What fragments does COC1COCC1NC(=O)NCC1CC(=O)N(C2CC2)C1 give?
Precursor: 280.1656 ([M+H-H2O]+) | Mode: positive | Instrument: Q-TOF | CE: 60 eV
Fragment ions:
strong (>30%): 98.061 [C5H8NO+] 121.040 [C6H5N2O+] 82.029 [C4H4NO+] 164.082 [C8H10N3O+] 93.046 [C5H5N2+] 108.033 [C5H4N2O+] 176.082 [C9H10N3O+] 80.050 [C5H6N+]
medium (5-30%): 122.048 [C6H6N2O+] 119.061 [C7H7N2+] 123.055 [C6H7N2O+] 94.053 [C5H6N2+] 135.056 [C7H7N2O+] 107.061 [C6H7N2+] 162.067 [C8H8N3O+] 80.038 [C4H4N2+]
Ion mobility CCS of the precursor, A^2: 166.1
